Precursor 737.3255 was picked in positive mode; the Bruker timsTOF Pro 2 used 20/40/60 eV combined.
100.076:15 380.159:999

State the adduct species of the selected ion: [2M+Na]+. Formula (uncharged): C19H23N3O4. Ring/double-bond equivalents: 10. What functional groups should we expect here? amide, alcohol, methoxy, tertiary amine, benzene ring, pyrrolidine. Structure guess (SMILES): COc1ccccc1C1(NC(=O)c2coc(CN3CCC(O)C3)n2)CC1.
